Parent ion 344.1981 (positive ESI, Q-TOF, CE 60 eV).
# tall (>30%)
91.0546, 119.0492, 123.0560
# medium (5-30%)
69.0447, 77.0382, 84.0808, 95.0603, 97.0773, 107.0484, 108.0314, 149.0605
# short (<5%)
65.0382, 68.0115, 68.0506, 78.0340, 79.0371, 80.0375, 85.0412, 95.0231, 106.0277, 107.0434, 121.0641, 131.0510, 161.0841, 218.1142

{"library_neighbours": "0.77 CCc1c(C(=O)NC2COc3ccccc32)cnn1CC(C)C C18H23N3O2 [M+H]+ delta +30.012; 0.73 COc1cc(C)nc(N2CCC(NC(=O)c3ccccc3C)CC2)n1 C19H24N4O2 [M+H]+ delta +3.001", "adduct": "[M+H]+", "candidate_formulas": "C18H30ClNO3 (-1.7 ppm), C19H25N3O3 (+3.6 ppm), C11H30ClN7OS (-3.7 ppm), C19H25F4N (-4.3 ppm); 39 CHNOPSFCl formulas within 10 ppm", "formula": "C19H25N3O3", "precursor_ion": "C19H26N3O3+", "fragments": "149.0605 C9H9O2+, 123.0560 C6H7N2O+, 119.0492 C8H7O+, 107.0484 C7H7O+, 97.0773 C5H9N2+, 95.0603 C5H7N2+, 91.0546 C7H7+, 77.0382 C6H5+", "smiles": "CCc1c(C(=O)NCCc2ccc3c(c2)OCO3)cnn1C(C)(C)C", "name": "N-[2-(1,3-dioxaindan-5-yl)ethyl]-1-tert-butyl-5-ethyl-1H-pyrazole-4-carboxamide"}
